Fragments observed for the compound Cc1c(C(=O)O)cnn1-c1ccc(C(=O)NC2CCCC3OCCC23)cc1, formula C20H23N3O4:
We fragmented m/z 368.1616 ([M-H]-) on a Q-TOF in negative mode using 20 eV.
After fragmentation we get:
# m/z	I(rel)	label
262.124	1.00
322.157	0.50	C19H20N3O2-
279.151	0.34	C18H19N2O-
242.118	0.11	C15H16NO2-
259.145	0.04
302.151	0.04	C16H20N3O3-
368.161	0.03	C20H22N3O4-
Ion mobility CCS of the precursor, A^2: 185.5
